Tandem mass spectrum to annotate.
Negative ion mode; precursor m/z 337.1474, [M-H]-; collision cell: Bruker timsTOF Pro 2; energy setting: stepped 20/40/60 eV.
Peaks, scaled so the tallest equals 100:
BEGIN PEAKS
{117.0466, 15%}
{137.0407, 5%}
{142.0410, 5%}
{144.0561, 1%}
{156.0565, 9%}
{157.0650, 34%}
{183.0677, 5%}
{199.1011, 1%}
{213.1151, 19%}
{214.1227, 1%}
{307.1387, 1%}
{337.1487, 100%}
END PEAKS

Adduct [M-H]- -> M = 337.1474 + 1.0073 = 338.1547 Da
Elemental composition C19H19FN4O (+1.1 ppm, RDBE 12), picked from 49 formulas within 10 ppm.
So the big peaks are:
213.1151 C12H13N4-, loss of C7H5FO
183.0677 C10H7N4-, loss of C9H11FO
157.0650 C11H9O-, loss of C8H9FN4
156.0565 C9H6N3-, loss of C10H12FNO
142.0410 C8H4N3-, loss of C11H14FNO
137.0407 C8H6FO-, loss of C11H12N4
Annotation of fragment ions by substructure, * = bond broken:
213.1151 *CCN(C*)Cc1nc(N)c2ccccc2n1
156.0565 *Cc1nc(N)c2ccccc2n1
142.0410 *c1nc(N)c2ccccc2n1
This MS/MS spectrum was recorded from Nc1nc(CN2CCOC(c3ccc(F)cc3)C2)nc2ccccc12, which has the formula C19H19FN4O.
